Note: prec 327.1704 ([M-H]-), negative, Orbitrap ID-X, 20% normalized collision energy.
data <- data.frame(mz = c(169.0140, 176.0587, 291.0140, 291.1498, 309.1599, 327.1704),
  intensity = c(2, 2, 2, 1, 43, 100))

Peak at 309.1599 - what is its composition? C19H21N2O2-
What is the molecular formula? C19H24N2O3
Anyone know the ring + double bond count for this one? 9
Q: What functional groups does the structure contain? amide, phenol, alcohol, secondary amine, benzene ring
Connectivity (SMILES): CC(CCc1ccccc1)NCC(O)c1ccc(O)c(C(N)=O)c1
Identity: labetalol
